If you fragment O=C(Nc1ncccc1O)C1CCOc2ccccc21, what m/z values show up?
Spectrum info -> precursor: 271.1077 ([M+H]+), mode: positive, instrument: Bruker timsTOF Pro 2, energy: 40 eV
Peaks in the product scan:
Dominant, >30%: 105.0702; 111.0556; 133.0654
Intermediate, 5-30%: 77.0386; 79.0546; 93.0451; 94.0290; 103.0543
Minor, <5%: 115.0545
CCS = 159.5
